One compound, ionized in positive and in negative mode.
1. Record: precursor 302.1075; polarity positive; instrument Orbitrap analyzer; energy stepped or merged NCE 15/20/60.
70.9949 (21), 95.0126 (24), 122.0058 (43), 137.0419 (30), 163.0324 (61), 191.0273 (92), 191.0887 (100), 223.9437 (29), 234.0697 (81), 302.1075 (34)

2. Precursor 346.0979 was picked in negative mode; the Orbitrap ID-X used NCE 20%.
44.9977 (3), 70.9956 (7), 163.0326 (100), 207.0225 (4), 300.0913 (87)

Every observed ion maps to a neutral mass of 301.1002 from 302.1075 as [M+H]+; 301.0997 from 346.0979 as [M+HCOO]-.
formula	C14H15N5OS
fragments	from the [M+HCOO]- precursor, 300.0913 C14H14N5OS-
smiles	Cc1nc(-n2cccc2)sc1C(=O)NCCn1cccn1
